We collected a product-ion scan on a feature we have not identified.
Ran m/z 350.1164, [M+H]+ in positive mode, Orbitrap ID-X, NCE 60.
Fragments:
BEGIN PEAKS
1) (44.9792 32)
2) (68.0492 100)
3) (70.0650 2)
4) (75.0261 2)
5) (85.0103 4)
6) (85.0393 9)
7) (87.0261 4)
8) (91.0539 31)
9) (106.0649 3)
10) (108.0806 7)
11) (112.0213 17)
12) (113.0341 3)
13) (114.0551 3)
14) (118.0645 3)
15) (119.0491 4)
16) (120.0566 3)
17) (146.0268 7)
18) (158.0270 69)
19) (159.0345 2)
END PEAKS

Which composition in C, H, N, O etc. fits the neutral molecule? C16H19N3O4S
Putative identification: cephradine
What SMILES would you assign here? CC1=C(C(=O)O)N2C(=O)C(NC(=O)C(N)C3=CCC=CC3)C2SC1
